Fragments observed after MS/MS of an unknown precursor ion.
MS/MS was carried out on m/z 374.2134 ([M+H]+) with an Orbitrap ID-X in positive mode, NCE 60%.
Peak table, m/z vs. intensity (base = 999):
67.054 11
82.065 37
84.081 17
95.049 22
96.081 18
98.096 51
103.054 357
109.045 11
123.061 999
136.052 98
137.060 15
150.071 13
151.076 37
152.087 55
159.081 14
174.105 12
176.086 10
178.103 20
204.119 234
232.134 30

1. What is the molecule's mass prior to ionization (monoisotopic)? 373.2053
2. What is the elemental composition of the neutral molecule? C22H28FNO3
3. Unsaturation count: 9
4. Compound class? Benzenoids > Benzene and substituted derivatives > Methoxybenzenes
5. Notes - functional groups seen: alcohol, methoxy, tertiary amine, benzene ring, piperidine, aryl fluoride
6. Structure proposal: COc1cccc(C(O)C2CCN(CCc3ccc(F)cc3)CC2)c1OC
7. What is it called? Volinanserin
